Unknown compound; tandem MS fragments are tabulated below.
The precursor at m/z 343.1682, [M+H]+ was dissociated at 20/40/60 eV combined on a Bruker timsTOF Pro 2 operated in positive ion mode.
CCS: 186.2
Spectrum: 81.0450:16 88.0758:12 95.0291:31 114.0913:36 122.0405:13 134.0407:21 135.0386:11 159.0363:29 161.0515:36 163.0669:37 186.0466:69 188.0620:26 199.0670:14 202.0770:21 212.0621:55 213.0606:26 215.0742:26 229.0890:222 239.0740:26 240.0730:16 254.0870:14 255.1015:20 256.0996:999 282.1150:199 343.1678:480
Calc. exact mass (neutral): 342.1604. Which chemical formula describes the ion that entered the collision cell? C17H20FN6O+. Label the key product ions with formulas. 282.1150 C15H13FN5+, 256.0996 C13H11FN5+, 114.0913 C6H12NO+, 95.0291 C6H4F+. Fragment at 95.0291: C6H4F+. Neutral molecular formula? C17H19FN6O. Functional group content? alcohol, tertiary amine, aniline nitrogen, benzene ring, piperazine, pyrazole, pyrimidine. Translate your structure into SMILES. n1cnc2c(cnn2-c2ccc(F)cc2)c1N1CCN(CCO)CC1.
